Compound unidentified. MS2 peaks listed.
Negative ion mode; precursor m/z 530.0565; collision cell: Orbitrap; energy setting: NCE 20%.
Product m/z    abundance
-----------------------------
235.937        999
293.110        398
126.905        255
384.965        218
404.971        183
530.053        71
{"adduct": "[M-H]-", "neutral_mass": "531.0631", "precursor_ion": "C21H20F3IN3O2-", "fragments": "404.971 C14H9F3IN2O-; 235.937 C6H4FIN-; 126.905 I-", "diagnostic_ions": "126.905 = iodide", "formula": "C21H21F3IN3O2", "rdbe": "11", "class": "Benzenoids > Benzene and substituted derivatives > Benzoic acids and derivatives", "groups": "amide, alcohol, secondary amine, aniline nitrogen, benzene ring, piperidine, aryl fluoride", "smiles": "O=C(c1ccc(F)c(F)c1Nc1ccc(I)cc1F)N1CC(O)(C2CCCCN2)C1", "name": "Cobimetinib"}
